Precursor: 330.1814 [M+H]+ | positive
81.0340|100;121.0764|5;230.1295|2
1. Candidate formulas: C18H23N3O3 (+0.6 ppm), C11H23N9OS (-1.5 ppm), C15H27ClF3NO (+2.4 ppm); 35 CHNOPSFCl formulas within 10 ppm
2. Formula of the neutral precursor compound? C18H23N3O3
3. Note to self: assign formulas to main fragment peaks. 121.0764 C7H9N2+, 81.0340 C5H5O+
4. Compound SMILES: CN(C)c1ccnc(C(=O)N(Cc2ccco2)CC2CCCO2)c1
5. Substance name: 4-(dimethylamino)-N-[(furan-2-yl)methyl]-N-[(oxolan-2-yl)methyl]pyridine-2-carboxamide
6. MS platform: Bruker timsTOF Pro 2
7. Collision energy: 40 eV
8. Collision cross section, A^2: 179.2
